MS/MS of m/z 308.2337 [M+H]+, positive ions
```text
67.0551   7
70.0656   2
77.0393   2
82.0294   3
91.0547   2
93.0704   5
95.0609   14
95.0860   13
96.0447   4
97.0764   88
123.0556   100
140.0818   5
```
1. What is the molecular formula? C17H29N3O2
2. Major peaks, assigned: 140.0818 C6H10N3O+, 123.0556 C6H7N2O+, 97.0764 C5H9N2+, 96.0447 C5H6NO+, 95.0860 C7H11+, 95.0609 C5H7N2+, 93.0704 C7H9+, 67.0551 C5H7+
3. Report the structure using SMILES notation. Cc1nn(C(C)(C)C)c(C)c1C(=O)NC1CCC(CO)CC1
4. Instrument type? Bruker timsTOF Pro 2
5. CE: 60 eV
6. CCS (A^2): 187.9
